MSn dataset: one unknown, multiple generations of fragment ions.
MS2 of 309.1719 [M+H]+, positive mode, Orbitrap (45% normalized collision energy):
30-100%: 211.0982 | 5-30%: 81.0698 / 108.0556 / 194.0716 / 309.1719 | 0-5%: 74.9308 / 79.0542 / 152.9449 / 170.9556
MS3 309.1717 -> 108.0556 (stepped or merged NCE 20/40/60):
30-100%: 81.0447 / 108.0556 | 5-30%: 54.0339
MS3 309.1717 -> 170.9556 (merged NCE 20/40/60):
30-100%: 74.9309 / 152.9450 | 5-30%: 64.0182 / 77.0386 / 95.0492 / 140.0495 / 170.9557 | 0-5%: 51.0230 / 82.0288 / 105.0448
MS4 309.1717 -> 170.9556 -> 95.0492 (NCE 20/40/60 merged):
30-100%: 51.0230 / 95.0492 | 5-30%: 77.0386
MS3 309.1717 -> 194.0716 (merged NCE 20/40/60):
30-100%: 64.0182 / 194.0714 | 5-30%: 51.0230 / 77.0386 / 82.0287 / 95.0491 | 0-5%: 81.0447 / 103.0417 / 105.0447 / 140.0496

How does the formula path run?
C18H21N4O+ -(C6H13NO)-> C12H8N3+
Formula: C18H20N4O
Class: Organoheterocyclic compounds > Pyrrolopyrimidines > Pyrrolo2,3-dpyrimidines
Name: Derenofylline
Smiles: OC1CCC(Nc2nc(-c3ccccc3)nc3[nH]ccc23)CC1
